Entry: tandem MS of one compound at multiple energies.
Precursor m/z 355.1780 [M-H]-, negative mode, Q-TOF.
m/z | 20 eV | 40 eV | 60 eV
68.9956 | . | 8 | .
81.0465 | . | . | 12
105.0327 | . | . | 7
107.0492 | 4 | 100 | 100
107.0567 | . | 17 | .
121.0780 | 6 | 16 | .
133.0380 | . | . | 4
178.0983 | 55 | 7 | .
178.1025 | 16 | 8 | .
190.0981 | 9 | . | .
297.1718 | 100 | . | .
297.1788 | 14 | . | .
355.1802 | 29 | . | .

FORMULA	C19H24N4O3
SMILES	Cc1ccc(OCC(=O)NCC2CC(=O)N(C)C2c2cnn(C)c2)cc1
